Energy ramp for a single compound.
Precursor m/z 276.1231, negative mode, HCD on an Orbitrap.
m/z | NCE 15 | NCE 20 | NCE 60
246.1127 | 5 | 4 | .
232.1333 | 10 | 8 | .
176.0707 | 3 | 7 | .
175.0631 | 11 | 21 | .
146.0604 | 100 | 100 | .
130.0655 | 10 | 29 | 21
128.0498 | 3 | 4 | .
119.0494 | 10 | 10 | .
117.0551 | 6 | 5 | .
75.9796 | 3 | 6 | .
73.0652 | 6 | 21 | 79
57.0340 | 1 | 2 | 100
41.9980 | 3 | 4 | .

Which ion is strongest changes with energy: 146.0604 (C9H8NO-) at the low end, 57.0340 (C3H5O-) at the high end.
ADDUCT: [M-H]-
FORMULA: C15H19NO4
SMILES: CC(C)(C)OC(=O)N1CCc2ccccc2C1C(=O)O
